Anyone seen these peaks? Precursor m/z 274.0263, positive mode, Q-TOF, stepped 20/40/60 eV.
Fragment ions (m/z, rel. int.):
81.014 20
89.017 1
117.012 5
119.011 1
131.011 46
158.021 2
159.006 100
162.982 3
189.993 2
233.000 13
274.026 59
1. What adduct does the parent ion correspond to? [M+H]+
2. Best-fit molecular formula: C10H6F3N3OS
3. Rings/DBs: 8
4. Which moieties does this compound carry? amide, benzene ring, aryl fluoride
5. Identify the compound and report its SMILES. Cc1nsc(NC(=O)c2c(F)ccc(F)c2F)n1
